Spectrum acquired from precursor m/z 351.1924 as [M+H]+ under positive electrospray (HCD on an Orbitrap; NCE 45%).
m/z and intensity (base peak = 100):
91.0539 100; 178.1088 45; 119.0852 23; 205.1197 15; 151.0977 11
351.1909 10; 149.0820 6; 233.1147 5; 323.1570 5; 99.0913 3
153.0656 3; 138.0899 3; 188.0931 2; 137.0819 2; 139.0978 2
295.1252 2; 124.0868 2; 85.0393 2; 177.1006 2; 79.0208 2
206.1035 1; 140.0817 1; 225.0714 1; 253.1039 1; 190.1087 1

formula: C19H22N6O
smiles: CCC(C(=O)Nc1cnn(-c2ncc(N(C)C)cn2)c1)c1ccccc1
